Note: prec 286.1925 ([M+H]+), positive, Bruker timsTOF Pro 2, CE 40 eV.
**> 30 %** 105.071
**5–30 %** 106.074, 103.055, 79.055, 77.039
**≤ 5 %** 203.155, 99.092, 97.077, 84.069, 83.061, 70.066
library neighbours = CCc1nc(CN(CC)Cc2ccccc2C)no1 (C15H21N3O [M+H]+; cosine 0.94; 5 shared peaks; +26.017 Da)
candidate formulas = C7H24FN9S (-2.5 ppm), C17H23N3O (+3.9 ppm), C10H20FN9 (+9.3 ppm); 11 CHNOPSFCl formulas within 10 ppm
formula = C17H23N3O
fragments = 105.071 C8H9+; 103.055 C8H7+; 99.092 C5H11N2+; 79.055 C6H7+; 77.039 C6H5+
smiles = Cc1cc(CN2CCN(Cc3ccccc3C)CC2)no1
name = 1-[(5-methyl-1,2-oxazol-3-yl)methyl]-4-[(2-methylphenyl)methyl]piperazine
